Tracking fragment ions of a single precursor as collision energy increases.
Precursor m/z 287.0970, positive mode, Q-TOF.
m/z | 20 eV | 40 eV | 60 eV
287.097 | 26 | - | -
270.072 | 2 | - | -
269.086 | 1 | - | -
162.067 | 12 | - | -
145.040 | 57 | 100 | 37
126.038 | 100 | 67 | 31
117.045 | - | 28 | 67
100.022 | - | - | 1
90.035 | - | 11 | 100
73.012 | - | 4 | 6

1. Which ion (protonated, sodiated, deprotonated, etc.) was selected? [M+H]+
2. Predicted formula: C14H14N4OS
3. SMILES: Cc1csc(C(C)NC(=O)c2cccc3cn[nH]c23)n1
